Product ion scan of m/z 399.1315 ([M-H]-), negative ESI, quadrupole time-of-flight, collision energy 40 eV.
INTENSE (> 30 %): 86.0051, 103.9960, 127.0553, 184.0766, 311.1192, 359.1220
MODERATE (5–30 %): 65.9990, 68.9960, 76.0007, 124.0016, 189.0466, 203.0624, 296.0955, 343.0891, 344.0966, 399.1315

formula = C22H19F3N2O2
smiles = C(=O)(c1ccc2ccccc2c1)N(C)Cc1ccc(C(=O)NCC(F)(F)F)cc1
name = N-methyl-N-({4-[(2,2,2-trifluoroethyl)carbamoyl]phenyl}methyl)naphthalene-2-carboxamide
